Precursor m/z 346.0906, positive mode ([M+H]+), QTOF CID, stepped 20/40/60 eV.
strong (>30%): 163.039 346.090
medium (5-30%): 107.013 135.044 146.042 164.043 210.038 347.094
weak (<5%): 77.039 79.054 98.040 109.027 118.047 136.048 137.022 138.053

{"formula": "C15H14F3NO5", "smiles": "O=C(c1ccc2c(c1)OCCO2)N1CCC(C(=O)O)(C(F)(F)F)C1"}
